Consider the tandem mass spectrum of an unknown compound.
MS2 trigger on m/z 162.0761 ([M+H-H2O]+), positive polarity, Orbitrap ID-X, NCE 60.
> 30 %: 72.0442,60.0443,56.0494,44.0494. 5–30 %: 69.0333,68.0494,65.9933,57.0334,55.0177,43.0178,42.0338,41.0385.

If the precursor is [M+H-H2O]+, then M = 162.0761 + 17.0033 = 179.0794 Da.
Searched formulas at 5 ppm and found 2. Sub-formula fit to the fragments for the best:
C6H13NO5 +0.1 ppm, 96%
C6H13NO5 accounts for the largest share of fragment intensity and is selected (+0.1 ppm, RDBE 1).
Explained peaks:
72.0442 C3H6NO+, loss of C3H6O3
69.0333 C4H5O+, loss of C2H7NO3
60.0443 C2H6NO+, loss of C4H6O3
56.0494 C3H6N+, loss of C3H6O4
44.0494 C2H6N+, loss of C4H6O4
43.0178 C2H3O+, loss of C4H9NO3
42.0338 C2H4N+, loss of C4H8O4
Taken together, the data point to NC(C=O)C(O)C(O)C(O)CO (C6H13NO5).
